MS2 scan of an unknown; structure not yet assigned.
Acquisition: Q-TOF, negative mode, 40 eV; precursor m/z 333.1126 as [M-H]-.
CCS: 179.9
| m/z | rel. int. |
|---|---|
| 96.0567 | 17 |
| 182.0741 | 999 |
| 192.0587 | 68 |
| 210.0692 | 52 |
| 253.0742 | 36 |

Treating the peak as [M-H]- leaves a neutral of 333.1126 + 1.0073 = 334.1199 Da.
Of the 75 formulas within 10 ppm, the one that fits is C16H19ClN4O2 (+0.7 ppm, RDBE 9).
Peak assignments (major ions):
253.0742 C12H14ClN2O2-, loss of C4H4N2
210.0692 C11H13ClNO-, loss of C5H5N3O
192.0587 C11H11ClN-, loss of C5H7N3O2
182.0741 C10H13ClN-, loss of C6H5N3O2
Interpreted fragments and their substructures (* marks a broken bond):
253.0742 *NC(=O)C(=O)Nc1c(CC)ccc(Cl)c1CC
210.0692 *C(=O)Nc1c(CC)ccc(Cl)c1CC
182.0741 *Nc1c(CC)ccc(Cl)c1CC
Result: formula C16H19ClN4O2, SMILES CCc1ccc(Cl)c(CC)c1NC(=O)C(=O)NCc1cc[nH]n1
